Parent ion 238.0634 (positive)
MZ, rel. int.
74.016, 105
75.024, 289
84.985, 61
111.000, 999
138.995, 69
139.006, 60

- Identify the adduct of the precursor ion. [M+H-CH3OH]+
- What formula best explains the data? C13H16ClNO3
- Write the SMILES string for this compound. COC(=O)C(C)(C)CNC(=O)c1cccc(Cl)c1
- Which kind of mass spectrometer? Bruker timsTOF Pro 2
- Collision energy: 60 eV
- Collision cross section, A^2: 163.1
